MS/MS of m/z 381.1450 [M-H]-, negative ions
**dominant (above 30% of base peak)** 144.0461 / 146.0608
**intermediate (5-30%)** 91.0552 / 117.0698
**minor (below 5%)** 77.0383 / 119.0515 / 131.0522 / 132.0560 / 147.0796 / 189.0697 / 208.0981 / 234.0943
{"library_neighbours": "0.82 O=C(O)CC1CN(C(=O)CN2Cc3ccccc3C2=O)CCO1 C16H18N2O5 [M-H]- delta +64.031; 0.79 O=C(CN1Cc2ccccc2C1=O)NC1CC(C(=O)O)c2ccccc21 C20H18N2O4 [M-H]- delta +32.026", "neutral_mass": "382.1529", "formula": "C21H22N2O5", "fragments": "146.0608 C9H8NO-; 144.0461 C9H6NO-; 117.0698 C9H9-; 91.0552 C7H7-", "groups": "carboxylic acid, amide, lactam, methoxy, benzene ring", "smiles": "O=C(O)CC(C)(NC(=O)CN1Cc2ccccc2C1=O)c1cccc(OC)c1", "instrument": "Bruker timsTOF Pro 2", "collision_energy": "60 eV", "ccs": "193.0"}
